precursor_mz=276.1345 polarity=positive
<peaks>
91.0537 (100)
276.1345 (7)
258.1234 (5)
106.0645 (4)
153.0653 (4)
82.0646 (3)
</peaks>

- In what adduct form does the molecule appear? [M+H]+
- Deduce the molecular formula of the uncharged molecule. C14H17N3O3
- Fragment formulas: 258.1234 C14H16N3O2+, 106.0645 C7H8N+, 91.0537 C7H7+
- Which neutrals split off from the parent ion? H2O (water) to 258.1234
- Structure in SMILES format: NC(=O)C1CCC2CN1C(=O)N2OCc1ccccc1
- Which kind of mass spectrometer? Orbitrap ID-X
- CE: NCE 15%
